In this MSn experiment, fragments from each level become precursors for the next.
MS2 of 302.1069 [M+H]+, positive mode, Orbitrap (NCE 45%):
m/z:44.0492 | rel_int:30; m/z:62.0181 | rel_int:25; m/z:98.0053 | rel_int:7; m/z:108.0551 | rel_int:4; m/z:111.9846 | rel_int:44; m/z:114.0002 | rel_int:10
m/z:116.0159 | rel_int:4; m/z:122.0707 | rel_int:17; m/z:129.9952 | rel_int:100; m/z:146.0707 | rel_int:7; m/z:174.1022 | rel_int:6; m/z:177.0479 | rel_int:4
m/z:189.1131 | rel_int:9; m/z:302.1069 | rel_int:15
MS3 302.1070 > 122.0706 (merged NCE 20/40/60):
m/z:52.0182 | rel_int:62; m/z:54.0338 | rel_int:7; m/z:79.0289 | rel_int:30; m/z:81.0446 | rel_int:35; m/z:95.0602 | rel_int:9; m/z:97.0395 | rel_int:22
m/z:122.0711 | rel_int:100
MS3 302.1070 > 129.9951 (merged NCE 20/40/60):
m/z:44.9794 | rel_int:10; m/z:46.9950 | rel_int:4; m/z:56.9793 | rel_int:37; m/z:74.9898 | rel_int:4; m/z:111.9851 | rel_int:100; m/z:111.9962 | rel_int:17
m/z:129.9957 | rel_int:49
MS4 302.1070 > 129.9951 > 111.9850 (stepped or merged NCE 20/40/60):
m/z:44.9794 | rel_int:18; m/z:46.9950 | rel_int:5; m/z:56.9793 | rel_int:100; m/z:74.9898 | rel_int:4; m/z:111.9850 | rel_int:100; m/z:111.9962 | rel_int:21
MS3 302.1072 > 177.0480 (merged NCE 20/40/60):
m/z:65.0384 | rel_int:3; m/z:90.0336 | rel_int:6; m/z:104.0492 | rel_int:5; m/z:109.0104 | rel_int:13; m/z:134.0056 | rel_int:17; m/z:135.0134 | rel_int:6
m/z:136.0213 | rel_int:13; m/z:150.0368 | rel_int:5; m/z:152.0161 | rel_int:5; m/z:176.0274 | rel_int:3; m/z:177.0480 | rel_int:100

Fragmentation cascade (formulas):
C14H16N5OS+ -(C8H8N2OS)-> C6H8N3+
C14H16N5OS+ -(C5H7N3O)-> C9H9N2S+
Write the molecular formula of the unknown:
C14H15N5OS
Resolved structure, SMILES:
O=C(c1cscn1)N1CC2CN(c3cnccn3)CC2C1
